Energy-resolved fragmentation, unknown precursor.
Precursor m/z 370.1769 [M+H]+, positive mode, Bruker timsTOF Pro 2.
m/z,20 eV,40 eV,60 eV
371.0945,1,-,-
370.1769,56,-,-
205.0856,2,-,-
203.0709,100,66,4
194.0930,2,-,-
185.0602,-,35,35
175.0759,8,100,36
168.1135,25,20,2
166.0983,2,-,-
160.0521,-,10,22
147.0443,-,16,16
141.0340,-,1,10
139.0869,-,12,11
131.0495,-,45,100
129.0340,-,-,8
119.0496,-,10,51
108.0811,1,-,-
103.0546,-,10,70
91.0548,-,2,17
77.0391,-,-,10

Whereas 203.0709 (C12H11O3+) is the most intense fragment under gentle conditions, 131.0495 (C9H7O+) prevails under harsh ones.
1. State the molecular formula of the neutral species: C20H23N3O4
2. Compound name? 1-[2-(2,3-dihydro-1,4-benzodioxin-6-yl)cyclopropanecarbonyl]-3-(3-methyl-1,2,4-oxadiazol-5-yl)piperidine
3. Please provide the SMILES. Cc1noc(C2CCCN(C(=O)C3CC3c3ccc4c(c3)OCCO4)C2)n1
